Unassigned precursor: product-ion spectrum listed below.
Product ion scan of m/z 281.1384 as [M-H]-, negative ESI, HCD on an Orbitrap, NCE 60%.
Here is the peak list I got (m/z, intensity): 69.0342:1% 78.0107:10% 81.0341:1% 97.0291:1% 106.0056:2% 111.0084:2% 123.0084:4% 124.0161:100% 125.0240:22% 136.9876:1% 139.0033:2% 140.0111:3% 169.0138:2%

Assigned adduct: [M-H]-. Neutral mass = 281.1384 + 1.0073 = 282.1457 Da.
Neutral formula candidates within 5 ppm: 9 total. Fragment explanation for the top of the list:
C9H23N4O4P -0.1 ppm, 4%
C16H23FOS +1.1 ppm, 8%
C8H19FN6O4 +1.8 ppm, 79%
C13H24F2O2S -2.9 ppm, 92%
C15H22O5 -3.7 ppm, 100%
Chosen: C15H22O5. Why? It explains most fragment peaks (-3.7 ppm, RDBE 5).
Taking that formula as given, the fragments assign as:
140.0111 C6H4O4-, loss of C9H17O
125.0240 C6H5O3-, loss of C9H16O2
124.0161 C6H4O3-, loss of C9H17O2
123.0084 C6H3O3-, loss of C9H18O2
78.0107 C5H2O-, loss of C10H19O4
Assign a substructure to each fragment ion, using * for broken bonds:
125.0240 *c1cc(O)c(O)c(O)c1
124.0161 *c1cc(O)c(O)c(O)c1
123.0084 *c1cc(O)c(O)c(O)c1
The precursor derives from Octyl gallate (C15H22O5), SMILES C(CC)CCCCCOC(=O)c1cc(O)c(O)c(O)c1.
